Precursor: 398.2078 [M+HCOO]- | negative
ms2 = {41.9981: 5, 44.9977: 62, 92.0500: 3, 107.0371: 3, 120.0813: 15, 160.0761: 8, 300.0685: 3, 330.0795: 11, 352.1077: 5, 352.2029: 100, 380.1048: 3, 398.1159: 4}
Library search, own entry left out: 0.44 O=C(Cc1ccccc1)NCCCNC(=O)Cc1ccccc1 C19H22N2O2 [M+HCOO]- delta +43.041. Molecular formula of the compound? C21H27N3O2. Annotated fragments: 352.2029 C21H26N3O2-, 160.0761 C10H10NO-, 120.0813 C8H10N-, 107.0371 C6H5NO-, 92.0500 C6H6N-, 41.9981 CNO-. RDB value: 10. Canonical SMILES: COc1ccccc1N1CCC(CNC(=O)c2cc3c([nH]2)CCCC3)C1. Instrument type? Orbitrap ID-X. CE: merged NCE 15/20/60.
